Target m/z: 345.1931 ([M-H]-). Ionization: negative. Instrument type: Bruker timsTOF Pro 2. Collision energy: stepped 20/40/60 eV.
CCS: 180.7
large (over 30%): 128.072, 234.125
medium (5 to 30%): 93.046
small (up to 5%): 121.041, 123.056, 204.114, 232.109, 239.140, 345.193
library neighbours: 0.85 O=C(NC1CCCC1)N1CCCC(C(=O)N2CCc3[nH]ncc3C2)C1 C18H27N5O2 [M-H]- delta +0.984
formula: C18H26N4O3
fragments: 234.125 C12H16N3O2-; 93.046 C5H5N2-
smiles: O=C(Nc1cnccc1CO)C1CCCN(C(=O)NC2CCCC2)C1
